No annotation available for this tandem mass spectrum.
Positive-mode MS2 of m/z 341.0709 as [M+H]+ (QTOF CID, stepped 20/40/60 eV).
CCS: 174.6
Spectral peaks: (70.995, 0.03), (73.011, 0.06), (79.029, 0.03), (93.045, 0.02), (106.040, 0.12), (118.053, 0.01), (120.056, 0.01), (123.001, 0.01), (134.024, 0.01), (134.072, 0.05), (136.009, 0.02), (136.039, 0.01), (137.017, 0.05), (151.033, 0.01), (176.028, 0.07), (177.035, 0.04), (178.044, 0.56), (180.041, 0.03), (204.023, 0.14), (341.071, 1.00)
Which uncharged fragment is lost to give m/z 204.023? C7H7NO2. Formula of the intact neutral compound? C16H12N4O3S. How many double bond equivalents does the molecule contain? 13. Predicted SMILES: Cc1nc(-c2ncccn2)sc1C(=O)Nc1ccc2c(c1)OCO2.
